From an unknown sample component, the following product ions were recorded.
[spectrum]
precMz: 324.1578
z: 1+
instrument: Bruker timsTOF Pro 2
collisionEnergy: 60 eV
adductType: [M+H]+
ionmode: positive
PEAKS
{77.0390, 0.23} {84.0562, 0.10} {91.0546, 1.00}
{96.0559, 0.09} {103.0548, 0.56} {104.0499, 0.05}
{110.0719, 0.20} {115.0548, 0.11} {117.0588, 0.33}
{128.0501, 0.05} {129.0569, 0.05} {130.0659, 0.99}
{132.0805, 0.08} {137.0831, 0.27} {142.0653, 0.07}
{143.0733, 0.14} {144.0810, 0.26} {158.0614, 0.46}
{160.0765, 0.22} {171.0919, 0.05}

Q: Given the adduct [M+H]+, what is the neutral mass? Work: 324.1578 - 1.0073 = 323.1505 Da.
Elemental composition C16H17N7O (+3.3 ppm, RDBE 12), picked from 34 formulas within 10 ppm.
Diagnostic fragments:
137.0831 C6H9N4+, loss of C10H9N3O
110.0719 C5H8N3+, loss of C11H10N4O
96.0559 C4H6N3+, loss of C12H12N4O
91.0546 C7H7+, loss of C9H11N7O
84.0562 C3H6N3+, loss of C13H12N4O
77.0390 C6H5+, loss of C10H13N7O; phenyl
These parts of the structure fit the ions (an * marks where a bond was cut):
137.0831 *N1CCn2c(C)nnc2C1
91.0546 *c1ccc(C)cc1
84.0562 *c1nnc(C)n1*
77.0390 *c1ccc(*)cc1
The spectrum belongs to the C16H17N7O compound Cc1ccc(-n2cc(C(=O)N3CCn4c(C)nnc4C3)nn2)cc1.
